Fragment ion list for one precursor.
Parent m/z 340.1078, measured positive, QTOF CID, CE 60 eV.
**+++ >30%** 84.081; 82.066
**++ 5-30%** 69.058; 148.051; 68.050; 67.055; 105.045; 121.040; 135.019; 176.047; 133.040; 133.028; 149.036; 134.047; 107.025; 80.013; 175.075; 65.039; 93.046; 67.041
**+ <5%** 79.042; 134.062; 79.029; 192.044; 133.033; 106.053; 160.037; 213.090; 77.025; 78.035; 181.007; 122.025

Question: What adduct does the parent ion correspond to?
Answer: [M+H]+
Question: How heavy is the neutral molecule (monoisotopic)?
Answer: 339.1001
Question: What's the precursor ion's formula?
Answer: C13H18N5O4S+
Question: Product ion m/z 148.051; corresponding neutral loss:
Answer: C6H12N2O3S
Question: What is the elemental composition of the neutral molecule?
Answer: C13H17N5O4S
Question: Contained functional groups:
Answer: primary amine; sulfonamide; pyridine; pyrimidine
Question: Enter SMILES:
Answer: Cn1c(=O)[nH]c(=O)c2cc(S(=O)(=O)NC(CN)C3CC3)cnc21
Question: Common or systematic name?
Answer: N-(2-amino-1-cyclopropylethyl)-1-methyl-2,4-dioxo-1H,2H,3H,4H-pyrido[2,3-d]pyrimidine-6-sulfonamide
